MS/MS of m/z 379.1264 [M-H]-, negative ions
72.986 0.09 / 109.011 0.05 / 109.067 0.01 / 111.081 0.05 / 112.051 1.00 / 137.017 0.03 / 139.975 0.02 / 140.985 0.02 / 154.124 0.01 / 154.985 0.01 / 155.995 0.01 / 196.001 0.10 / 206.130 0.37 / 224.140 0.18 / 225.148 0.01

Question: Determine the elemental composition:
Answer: C17H24N4O2S2
Question: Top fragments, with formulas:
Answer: 196.001 C7H6N3S2-; 111.081 C7H11O-
Question: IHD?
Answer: 8
Question: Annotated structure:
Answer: Cc1ccsc1-c1nsc(NC(=O)N(C)CC2(O)CCCCCC2)n1
Question: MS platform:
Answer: Bruker timsTOF Pro 2
Question: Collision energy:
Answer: 60 eV
Question: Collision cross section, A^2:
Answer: 199.0
